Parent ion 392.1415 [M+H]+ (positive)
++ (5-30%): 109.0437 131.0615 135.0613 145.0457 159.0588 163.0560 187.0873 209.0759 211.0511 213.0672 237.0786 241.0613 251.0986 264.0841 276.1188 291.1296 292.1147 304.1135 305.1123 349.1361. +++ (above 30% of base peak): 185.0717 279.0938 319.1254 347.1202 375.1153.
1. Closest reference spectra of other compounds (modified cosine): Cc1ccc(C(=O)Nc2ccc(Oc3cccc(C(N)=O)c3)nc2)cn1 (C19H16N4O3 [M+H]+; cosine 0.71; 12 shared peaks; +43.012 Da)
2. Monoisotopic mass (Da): 391.1332
3. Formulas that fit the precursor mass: C13H21N5O9 (+0.8 ppm), C20H23FNO4P (-1.7 ppm), C22H18FN3O3 (+2.6 ppm), C12H22ClN9O2S (+9.3 ppm); 125 CHNOPSFCl formulas within 10 ppm
4. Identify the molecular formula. C22H18FN3O3
5. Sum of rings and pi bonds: 15
6. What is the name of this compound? 3-({5-[(1R,2R)-2-(4-fluorophenyl)cyclopropaneamido]pyridin-2-yl}oxy)benzamide
7. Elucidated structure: c1(C(N)=O)cccc(Oc2ccc(NC(=O)C3CC3c3ccc(F)cc3)cn2)c1
8. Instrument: Bruker timsTOF Pro 2
9. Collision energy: 40 eV
10. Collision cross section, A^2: 209.7
